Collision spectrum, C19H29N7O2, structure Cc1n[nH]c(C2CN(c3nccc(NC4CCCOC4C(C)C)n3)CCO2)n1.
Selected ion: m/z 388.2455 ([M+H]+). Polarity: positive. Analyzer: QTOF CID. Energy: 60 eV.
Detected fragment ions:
strong (>30%): 137.083 [C6H9N4+]
medium (5-30%): 262.142 [C11H16N7O+] 137.047 [C5H5N4O+] 95.061 [C5H7N2+] 94.041 [C4H4N3+]
weak (<5%): 150.080 263.149 [C13H19N4O2+] 149.083 [C7H9N4+] 135.067 [C6H7N4+] 165.078 [C7H9N4O+] 110.072 [C5H8N3+] 71.050 [C4H7O+] 120.056 [C6H6N3+] 263.188 [C14H23N4O+] 179.094 [C8H11N4O+] 108.056 [C5H6N3+]
CCS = 198.3
